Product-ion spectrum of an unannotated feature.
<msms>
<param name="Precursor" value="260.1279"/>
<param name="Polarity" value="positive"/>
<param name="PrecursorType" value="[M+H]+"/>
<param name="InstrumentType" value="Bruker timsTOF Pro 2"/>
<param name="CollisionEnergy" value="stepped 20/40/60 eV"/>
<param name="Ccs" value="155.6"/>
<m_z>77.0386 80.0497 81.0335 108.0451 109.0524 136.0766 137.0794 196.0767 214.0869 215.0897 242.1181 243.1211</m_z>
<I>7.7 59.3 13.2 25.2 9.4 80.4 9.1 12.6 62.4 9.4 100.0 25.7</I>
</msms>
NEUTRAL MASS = 259.1208
PRECURSOR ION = C15H18NO3+
FRAGMENTS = 242.1181 C15H16NO2+, 214.0869 C13H12NO2+, 136.0766 C8H10NO+, 108.0451 C6H6NO+, 80.0497 C5H6N+
NEUTRAL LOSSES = H2O (water) to 242.1181; C2H6O (ethanol) to 214.0869
DIAGNOSTIC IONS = 77.0386 = phenyl
FORMULA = C15H17NO3
RDBE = 8
GROUPS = alcohol, benzene ring, pyridine
SMILES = CCOc1cccc(COc2ccccc2CO)n1
NAME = {2-[(6-ethoxypyridin-2-yl)methoxy]phenyl}methanol
